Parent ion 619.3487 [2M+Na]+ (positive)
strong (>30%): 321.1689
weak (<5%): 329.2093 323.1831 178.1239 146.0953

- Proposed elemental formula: C17H22N4O
- Which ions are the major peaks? 321.1689 C17H22N4NaO+
- Functional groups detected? amide, benzene ring
- Translate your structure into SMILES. Cc1cccc(C2(C(=O)NCc3nncn3C)CCCC2)c1
- Substance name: N-[(4-methyl-4H-1,2,4-triazol-3-yl)methyl]-1-(3-methylphenyl)cyclopentane-1-carboxamide
- Which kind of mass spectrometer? Bruker timsTOF Pro 2
- CE: 60 eV
- Collision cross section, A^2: 250.9
